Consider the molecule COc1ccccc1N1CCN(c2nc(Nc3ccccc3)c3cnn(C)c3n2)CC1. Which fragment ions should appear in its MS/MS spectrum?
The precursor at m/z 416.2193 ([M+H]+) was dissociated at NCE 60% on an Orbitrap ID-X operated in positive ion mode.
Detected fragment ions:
118.065[8] [C8H8N+]
120.044[18] [C7H6NO+]
121.052[10]
150.091[8] [C9H12NO+]
224.093[76] [C12H10N5+]
225.114[6]
267.135[100] [C14H15N6+]
293.151[13] [C16H17N6+]
